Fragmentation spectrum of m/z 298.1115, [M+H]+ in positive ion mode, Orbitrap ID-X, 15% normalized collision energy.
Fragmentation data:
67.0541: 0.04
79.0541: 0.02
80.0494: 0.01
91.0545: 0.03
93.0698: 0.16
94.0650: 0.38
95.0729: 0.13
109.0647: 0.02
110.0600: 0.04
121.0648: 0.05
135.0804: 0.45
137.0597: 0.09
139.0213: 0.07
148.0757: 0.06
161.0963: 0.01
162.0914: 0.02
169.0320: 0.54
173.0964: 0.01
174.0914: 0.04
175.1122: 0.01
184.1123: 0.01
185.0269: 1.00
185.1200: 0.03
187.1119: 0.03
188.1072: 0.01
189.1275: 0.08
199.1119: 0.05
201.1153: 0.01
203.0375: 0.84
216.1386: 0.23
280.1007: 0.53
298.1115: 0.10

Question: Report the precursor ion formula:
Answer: C14H20NO4S+
Question: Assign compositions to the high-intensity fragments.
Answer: 280.1007 C14H18NO3S+, 185.0269 C8H9O3S+, 169.0320 C8H9O2S+, 94.0650 C6H8N+, 93.0698 C7H9+
Question: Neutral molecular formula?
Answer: C14H19NO4S
Question: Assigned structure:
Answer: COc1ccc(C)cc1S(=O)(=O)N1CC(O)(C2CC2)C1
